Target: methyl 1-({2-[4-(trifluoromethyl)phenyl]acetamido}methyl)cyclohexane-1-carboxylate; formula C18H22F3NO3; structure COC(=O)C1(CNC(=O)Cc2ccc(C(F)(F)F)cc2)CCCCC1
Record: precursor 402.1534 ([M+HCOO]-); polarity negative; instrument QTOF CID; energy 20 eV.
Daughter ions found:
**Dominant (>30%)** 159.042 324.122 356.148
**Minor (<5%)** 160.050
CCS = 190.6
